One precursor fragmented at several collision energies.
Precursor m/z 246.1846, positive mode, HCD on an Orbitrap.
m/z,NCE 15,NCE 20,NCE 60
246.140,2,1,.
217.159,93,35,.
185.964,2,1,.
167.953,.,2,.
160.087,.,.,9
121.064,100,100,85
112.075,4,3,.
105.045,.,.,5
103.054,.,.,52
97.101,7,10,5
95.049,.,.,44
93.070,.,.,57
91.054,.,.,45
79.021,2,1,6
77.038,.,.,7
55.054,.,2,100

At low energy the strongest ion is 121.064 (C8H9O+), but at high energy 55.054 (C4H7+) outgrows it.
Ionization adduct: [M+H-H2O]+. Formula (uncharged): C16H25NO2. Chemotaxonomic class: Benzenoids > Phenol ethers. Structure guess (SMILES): NCCC(O)c1cccc(OCC2CCCCC2)c1. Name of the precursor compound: Emixustat.
